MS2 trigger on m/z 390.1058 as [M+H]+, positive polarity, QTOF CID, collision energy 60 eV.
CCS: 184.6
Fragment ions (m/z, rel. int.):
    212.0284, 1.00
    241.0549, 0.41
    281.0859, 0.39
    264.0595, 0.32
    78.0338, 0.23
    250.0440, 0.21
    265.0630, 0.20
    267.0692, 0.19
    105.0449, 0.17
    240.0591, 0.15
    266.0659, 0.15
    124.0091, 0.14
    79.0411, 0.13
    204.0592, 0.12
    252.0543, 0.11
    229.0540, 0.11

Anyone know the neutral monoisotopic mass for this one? 389.0980. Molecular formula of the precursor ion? C17H20N5O2S2+. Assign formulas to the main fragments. 281.0859 C15H13N4S+; 264.0595 C15H10N3S+; 241.0549 C12H9N4S+; 212.0284 C11H6N3S+; 78.0338 C5H4N+. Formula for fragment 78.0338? C5H4N+. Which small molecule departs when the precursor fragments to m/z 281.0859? C2H7NO2S. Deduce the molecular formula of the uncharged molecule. C17H19N5O2S2. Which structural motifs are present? aniline nitrogen; sulfonamide; pyridine; thiophene; pyrimidine. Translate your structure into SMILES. CN(C)S(=O)(=O)C1(CNc2nc(-c3ccccn3)nc3sccc23)CC1.
